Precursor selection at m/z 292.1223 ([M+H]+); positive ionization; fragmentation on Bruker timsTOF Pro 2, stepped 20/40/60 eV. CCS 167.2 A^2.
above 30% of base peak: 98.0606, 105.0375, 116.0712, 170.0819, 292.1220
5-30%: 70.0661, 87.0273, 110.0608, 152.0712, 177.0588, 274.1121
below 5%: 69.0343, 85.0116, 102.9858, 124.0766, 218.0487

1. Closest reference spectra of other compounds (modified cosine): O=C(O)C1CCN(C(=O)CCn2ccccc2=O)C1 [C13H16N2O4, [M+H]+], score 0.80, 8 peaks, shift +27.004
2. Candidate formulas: C8H20F2N3O4P (-3.2 ppm), C12H21NO5S (+3.4 ppm), C8H15ClFN9 (+9.4 ppm); 27 CHNOPSFCl formulas within 10 ppm
3. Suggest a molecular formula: C12H21NO5S
4. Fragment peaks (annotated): 170.0819 C8H12NO3+; 116.0712 C5H10NO2+; 98.0606 C5H8NO+
5. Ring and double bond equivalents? 3
6. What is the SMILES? O=C(CCS(=O)(=O)CC(C)C)N1CCC(C(=O)O)C1
